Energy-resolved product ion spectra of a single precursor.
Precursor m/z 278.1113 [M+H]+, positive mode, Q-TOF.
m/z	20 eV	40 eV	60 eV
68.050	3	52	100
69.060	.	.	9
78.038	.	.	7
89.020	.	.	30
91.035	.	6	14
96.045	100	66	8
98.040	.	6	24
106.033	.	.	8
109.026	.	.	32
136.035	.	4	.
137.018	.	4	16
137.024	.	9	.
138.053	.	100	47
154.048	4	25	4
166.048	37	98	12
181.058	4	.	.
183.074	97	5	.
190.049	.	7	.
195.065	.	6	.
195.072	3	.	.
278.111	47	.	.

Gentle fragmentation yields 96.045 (C5H6NO+) as the main ion, while stronger fragmentation makes 68.050 (C4H6N+) the main ion.
formula: C11H14F3N3O2
smiles: Cc1oncc1CN1CC(C(N)=O)C(C(F)(F)F)C1
